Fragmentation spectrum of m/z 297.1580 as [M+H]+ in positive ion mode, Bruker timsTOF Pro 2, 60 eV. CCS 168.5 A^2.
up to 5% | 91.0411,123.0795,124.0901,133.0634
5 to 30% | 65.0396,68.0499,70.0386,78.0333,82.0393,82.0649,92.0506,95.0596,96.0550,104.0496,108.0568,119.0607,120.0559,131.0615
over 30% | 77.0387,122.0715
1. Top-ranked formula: C14H16N8
2. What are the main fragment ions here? 122.0715 C6H8N3+; 120.0559 C6H6N3+; 77.0387 C6H5+
3. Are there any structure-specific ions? 77.0387 = phenyl
4. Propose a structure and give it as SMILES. c1ccc(-n2nnnc2CNC2CCc3ncnn3C2)cc1
5. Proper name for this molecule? N-[(1-phenyl-1H-1,2,3,4-tetrazol-5-yl)methyl]-5H,6H,7H,8H-[1,2,4]triazolo[1,5-a]pyridin-6-amine
